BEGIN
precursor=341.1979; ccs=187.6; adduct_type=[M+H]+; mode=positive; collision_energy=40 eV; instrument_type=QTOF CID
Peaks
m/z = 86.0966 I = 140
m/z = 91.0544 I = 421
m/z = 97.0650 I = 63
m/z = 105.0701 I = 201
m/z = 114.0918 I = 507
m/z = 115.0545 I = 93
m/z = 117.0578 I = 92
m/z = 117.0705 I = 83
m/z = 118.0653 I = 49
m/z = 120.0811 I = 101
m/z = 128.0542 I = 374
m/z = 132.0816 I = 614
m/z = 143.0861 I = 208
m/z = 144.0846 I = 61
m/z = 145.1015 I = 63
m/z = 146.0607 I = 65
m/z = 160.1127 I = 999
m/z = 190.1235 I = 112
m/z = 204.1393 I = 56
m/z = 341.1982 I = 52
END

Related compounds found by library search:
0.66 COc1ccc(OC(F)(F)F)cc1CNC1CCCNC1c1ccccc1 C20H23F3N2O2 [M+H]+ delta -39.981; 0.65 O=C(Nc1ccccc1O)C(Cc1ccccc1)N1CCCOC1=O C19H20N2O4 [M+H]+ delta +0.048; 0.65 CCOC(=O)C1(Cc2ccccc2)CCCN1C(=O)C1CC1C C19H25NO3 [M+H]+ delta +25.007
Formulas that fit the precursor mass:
C10H26FN8O2P (+1.7 ppm), C19H24N4O2 (+2.1 ppm), C11H28N6O4S (+4.0 ppm); 39 CHNOPSFCl formulas within 10 ppm
Molecular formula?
C19H24N4O2
Note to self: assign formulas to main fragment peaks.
190.1235 C12H16NO+, 160.1127 C11H14N+, 143.0861 C11H11+, 132.0816 C9H10N+, 114.0918 C6H12NO+, 105.0701 C8H9+, 91.0544 C7H7+, 86.0966 C5H12N+
Notable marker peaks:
91.0544 = benzyl/tropylium
Predicted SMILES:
CC1(C)COC(c2ccccc2)CN1C(=O)Cn1cc(C2CC2)nn1
Compound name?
2-(4-cyclopropyl-1H-1,2,3-triazol-1-yl)-1-(5,5-dimethyl-2-phenylmorpholin-4-yl)ethan-1-one
